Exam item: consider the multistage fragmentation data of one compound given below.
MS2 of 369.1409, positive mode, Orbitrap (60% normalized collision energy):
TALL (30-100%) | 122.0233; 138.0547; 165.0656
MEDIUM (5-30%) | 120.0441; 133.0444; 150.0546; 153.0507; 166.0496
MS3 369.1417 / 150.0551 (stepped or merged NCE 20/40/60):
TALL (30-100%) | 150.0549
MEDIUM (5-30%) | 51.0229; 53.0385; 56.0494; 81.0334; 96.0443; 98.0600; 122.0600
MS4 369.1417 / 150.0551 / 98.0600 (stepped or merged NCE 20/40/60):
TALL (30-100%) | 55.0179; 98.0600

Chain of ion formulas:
C18H20F3N2O3+, minus C10H12F3NO gives C8H8NO2+, minus C3O gives C5H8NO+
Question: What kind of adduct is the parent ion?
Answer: [M+H]+
Question: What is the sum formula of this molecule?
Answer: C18H19F3N2O3
Question: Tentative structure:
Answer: COCCn1cc(C(=O)NC(C)c2cccc(C(F)(F)F)c2)ccc1=O
